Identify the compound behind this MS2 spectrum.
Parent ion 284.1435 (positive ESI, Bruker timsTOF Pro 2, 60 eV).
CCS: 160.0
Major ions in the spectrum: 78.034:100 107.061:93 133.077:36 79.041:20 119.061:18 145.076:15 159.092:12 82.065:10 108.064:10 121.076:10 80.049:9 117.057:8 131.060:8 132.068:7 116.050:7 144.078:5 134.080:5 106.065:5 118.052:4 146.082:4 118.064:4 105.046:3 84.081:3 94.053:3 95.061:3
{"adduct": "[M+H]+", "formula": "C13H21N3O2S", "smiles": "C(C)N(C1CCN(c2ccccn2)CC1)S(C)(=O)=O", "name": "N-ethyl-N-[1-(pyridin-2-yl)piperidin-4-yl]methanesulfonamide"}
